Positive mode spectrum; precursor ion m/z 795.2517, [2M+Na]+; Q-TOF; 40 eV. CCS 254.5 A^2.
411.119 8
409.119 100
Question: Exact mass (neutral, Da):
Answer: 386.1300
Question: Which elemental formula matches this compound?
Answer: C20H22N2O4S
Question: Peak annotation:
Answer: 409.119 C20H22N2NaO4S+
Question: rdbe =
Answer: 11
